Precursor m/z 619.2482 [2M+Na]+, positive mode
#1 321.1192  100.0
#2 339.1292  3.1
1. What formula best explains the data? C15H17F3N2O
2. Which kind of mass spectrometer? Bruker timsTOF Pro 2
3. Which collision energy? 40 eV
4. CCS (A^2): 254.4
